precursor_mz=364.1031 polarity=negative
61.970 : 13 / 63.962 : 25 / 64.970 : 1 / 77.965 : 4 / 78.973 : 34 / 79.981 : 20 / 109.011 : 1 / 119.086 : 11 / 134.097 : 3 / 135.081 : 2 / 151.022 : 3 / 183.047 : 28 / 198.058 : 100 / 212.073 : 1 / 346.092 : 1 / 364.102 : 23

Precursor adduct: [M-H]-
Possible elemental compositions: C11H26ClFN3O3PS (-0.4 ppm), C12H24N5O2PS2 (-1.4 ppm), C10H24FN3O6S2 (+3.6 ppm), C18H23NO3S2 (-4.3 ppm), C10H24NO11P (+4.6 ppm); 52 CHNOPSFCl formulas within 5 ppm
Formula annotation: C18H23NO3S2
Precursor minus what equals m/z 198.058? C9H10OS
Which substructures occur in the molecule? alcohol; sulfonamide; benzene ring; thiophene
SMILES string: c12ccsc1CCCC2(O)CNS(=O)(=O)c1cc(C)c(C)cc1C
MS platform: Orbitrap ID-X, MSn scans merged into one pseudo-MS2
Collision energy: stepped or merged NCE 20/40/45/60
